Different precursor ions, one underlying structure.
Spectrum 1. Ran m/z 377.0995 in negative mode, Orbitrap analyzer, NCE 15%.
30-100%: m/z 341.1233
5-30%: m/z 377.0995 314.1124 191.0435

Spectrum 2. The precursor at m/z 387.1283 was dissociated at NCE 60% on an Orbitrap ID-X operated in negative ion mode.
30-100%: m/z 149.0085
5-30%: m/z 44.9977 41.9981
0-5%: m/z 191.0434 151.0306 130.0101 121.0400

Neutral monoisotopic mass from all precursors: 342.1301 from 377.0995 as [M+Cl]-, 342.1301 from 387.1283 as [M+HCOO]-.
Formula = C15H17F3N4O2
Fragments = from the [M+Cl]- precursor, 341.1233 C15H16F3N4O2-; 314.1124 C14H15F3N3O2-; 191.0435 C7H6F3N2O-
Smiles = C1(C#N)(NC(=O)C(C)n2nc(C(F)(F)F)ccc2=O)CCCCC1
Name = N-(1-cyanocyclohexyl)-2-[6-oxo-3-(trifluoromethyl)-1,6-dihydropyridazin-1-yl]propanamide
